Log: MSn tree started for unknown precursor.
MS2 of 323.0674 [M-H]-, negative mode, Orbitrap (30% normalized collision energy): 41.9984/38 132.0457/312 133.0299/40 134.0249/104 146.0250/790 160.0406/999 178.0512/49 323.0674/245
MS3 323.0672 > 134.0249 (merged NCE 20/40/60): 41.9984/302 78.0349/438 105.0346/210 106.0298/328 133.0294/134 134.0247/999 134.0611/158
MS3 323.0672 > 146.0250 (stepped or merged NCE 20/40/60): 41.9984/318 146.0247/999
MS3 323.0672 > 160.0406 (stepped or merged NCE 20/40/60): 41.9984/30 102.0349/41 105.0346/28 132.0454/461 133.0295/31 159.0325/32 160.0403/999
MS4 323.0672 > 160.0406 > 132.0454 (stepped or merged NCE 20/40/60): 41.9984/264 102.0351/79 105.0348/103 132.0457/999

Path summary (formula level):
C17H11N2O5- -(C10H7NO3)-> C7H4NO2-
C17H11N2O5- -(C9H7NO3)-> C8H4NO2-
C17H11N2O5- -(C8H5NO3)-> C9H6NO2- -(CO)-> C8H6NO-
- Determine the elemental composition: C17H12N2O5
- Molecular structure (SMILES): c12ccccc1C(=O)N(CC(=O)Nc1ccc3c(c1)OCO3)C2=O
